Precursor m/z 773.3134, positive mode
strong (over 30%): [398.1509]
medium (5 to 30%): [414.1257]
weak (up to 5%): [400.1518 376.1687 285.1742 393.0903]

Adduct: [2M+Na]+
Which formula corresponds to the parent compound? C19H25N3O3S
What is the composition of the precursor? C38H50N6NaO6S2+
Top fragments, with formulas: 398.1509 C19H25N3NaO3S+
Instrument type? Bruker timsTOF Pro 2
CE: 20 eV
Collision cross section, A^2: 274.9
